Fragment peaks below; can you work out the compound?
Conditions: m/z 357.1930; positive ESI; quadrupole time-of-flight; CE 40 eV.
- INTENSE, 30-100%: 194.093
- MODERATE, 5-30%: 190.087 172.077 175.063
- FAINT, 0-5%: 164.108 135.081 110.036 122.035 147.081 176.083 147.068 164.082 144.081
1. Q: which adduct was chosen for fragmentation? [M+H]+
2. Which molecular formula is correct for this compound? C19H24N4O3
3. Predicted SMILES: COc1ccc2c(c1)CN(C(=O)Nc1ccnn1CC1CCOC1)CC2
